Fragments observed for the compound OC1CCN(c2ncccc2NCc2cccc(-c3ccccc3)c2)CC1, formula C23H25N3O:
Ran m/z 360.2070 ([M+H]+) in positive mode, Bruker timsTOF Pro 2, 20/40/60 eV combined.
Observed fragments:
#|mass/charge|Int.|label
1|360.2081|100|C23H26N3O+
2|167.0859|79|C13H11+
3|121.0763|53|C7H9N2+
4|152.0623|22|C12H8+
5|165.0701|21|C13H9+
6|136.0873|11|C7H10N3+
7|158.0838|9|C10H10N2+
8|134.0720|9|C7H8N3+
9|174.1029|9|C10H12N3+
10|148.0889|8|C8H10N3+
11|157.0763|8|C10H9N2+
12|175.1102|8|
